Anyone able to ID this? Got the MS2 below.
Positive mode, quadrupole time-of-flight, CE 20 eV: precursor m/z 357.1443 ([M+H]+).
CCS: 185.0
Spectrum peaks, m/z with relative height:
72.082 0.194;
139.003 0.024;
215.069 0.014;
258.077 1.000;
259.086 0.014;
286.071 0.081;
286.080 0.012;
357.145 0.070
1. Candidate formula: C19H20N2O5
2. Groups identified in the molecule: carboxylic acid; amide; benzene ring; pyrrolidine; furan
3. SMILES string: O=C(O)c1coc(C(=O)NC(Cc2ccccc2)C(=O)N2CCCC2)c1
